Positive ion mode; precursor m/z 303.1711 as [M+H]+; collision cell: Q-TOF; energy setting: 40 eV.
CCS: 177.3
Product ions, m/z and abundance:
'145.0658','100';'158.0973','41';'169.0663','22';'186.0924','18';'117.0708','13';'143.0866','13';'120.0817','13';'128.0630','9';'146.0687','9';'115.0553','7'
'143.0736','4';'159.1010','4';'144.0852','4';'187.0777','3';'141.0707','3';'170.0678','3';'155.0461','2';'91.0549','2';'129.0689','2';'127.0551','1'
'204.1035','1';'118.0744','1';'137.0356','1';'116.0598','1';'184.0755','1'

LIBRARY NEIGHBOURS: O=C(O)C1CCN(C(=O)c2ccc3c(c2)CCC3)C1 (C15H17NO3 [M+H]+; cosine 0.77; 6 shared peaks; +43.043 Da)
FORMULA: C17H22N2O3
PRECURSOR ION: C17H23N2O3+
FRAGMENTS: 186.0924 C12H12NO+, 169.0663 C12H9O+, 158.0973 C11H12N+, 143.0866 C11H11+, 120.0817 C8H10N+
SMILES: O=C1NC(C)=C(C(=O)OC(C)(C)C)C(c2ccc(C)cc2)N1
